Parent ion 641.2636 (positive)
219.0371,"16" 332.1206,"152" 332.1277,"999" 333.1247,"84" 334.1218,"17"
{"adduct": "[2M+Na]+", "formula": "C19H19NO3", "instrument": "Bruker timsTOF Pro 2", "collision_energy": "40 eV", "ccs": "235.3"}
